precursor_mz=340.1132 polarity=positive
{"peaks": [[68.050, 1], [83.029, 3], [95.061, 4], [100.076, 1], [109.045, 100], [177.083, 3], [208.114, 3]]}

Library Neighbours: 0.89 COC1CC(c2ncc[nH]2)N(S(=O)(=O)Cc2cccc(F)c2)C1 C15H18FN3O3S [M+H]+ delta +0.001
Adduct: [M+H]+
Formula: C15H18FN3O3S
Fragments: 109.045 C7H6F+, 95.061 C5H7N2+
Rdbe: 8
Smiles: COC1CC(c2ncc[nH]2)N(S(=O)(=O)Cc2ccc(F)cc2)C1
Instrument: Bruker timsTOF Pro 2
Collision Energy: 40 eV
Ccs: 168.2
